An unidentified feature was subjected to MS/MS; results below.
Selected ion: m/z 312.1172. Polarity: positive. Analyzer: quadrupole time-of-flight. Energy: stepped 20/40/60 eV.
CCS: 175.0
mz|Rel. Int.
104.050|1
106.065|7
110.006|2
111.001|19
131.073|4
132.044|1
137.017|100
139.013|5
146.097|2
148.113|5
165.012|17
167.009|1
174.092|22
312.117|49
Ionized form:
[M+H]+
What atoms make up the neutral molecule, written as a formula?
C17H17N3OS
List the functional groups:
amide; benzene ring; imidazole; thiazole
Compound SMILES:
CC1CCc2ccccc2N1C(=O)Cc1cn2ccsc2n1
